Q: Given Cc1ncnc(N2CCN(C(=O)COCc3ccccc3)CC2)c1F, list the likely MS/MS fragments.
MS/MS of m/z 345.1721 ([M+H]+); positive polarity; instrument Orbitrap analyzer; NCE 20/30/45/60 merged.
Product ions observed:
HIGH (>30%) at m/z 91.0539, 345.1718.
MID (5-30%) at m/z 154.0774, 218.1178.
LOW (<5%) at m/z 112.0755, 253.1096, 127.0661, 197.1199, 65.0383, 128.0616.
